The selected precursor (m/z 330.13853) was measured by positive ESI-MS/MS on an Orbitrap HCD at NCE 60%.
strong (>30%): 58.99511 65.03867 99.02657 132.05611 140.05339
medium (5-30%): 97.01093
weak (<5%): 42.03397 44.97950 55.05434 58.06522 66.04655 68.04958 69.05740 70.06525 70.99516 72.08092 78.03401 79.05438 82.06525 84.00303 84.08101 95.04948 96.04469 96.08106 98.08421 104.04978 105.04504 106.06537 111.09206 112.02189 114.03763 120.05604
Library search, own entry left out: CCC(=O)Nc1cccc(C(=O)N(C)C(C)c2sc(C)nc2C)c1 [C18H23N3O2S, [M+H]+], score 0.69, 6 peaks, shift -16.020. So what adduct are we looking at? [M+H]+. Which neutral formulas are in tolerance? C10H18F3N5O4 (+0.5 ppm), C16H19N5OS (+0.7 ppm), C15H21ClFN3O2 (+1.9 ppm), C13H20FN5O2S (-2.8 ppm), C11H19F4N5S (+4.6 ppm); 23 CHNOPSFCl formulas within 5 ppm. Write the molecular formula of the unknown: C16H19N5OS. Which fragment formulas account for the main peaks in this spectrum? 140.05339 C7H10NS+, 132.05611 C7H6N3+, 97.01093 C5H5S+. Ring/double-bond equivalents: 10. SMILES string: Cc1nc(C)c(C(C)N(C)C(=O)Cn2ncc3cccnc32)s1.
